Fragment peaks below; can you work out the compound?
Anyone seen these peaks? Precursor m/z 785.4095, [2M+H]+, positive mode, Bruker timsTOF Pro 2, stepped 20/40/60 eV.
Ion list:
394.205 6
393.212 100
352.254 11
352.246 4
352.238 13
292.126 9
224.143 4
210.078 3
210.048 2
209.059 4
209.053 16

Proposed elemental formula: C20H26F2N4O2. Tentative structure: CC1CN(C2CCN(C(=O)c3ccc4c(c3)nc(C(F)F)n4C)CC2)CCO1. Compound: 2-(difluoromethyl)-1-methyl-5-[4-(2-methylmorpholin-4-yl)piperidine-1-carbonyl]-1H-1,3-benzodiazole.
